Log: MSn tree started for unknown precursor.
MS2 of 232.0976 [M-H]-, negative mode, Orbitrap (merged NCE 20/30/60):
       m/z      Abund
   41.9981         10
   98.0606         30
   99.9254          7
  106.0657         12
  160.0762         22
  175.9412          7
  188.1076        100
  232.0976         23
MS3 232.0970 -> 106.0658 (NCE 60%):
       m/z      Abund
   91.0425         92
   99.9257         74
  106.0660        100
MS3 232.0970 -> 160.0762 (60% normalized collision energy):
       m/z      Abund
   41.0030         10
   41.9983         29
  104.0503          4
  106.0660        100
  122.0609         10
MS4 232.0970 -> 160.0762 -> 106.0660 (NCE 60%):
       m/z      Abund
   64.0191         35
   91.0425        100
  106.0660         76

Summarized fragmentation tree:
C13H14NO3- -(C6H6O3)-> C7H8N-
C13H14NO3- -(C3H4O2)-> C10H10NO- -(C3H2O)-> C7H8N-
1. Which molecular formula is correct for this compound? C13H15NO3
2. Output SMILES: Cc1ccc(NC(=O)C2CCC2)cc1C(=O)O
